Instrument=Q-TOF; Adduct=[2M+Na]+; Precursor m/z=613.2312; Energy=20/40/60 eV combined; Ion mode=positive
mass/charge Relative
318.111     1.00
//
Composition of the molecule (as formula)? C18H17NO3
Can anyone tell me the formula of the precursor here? C36H34N2NaO6+
Product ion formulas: 318.111 C18H17NNaO3+
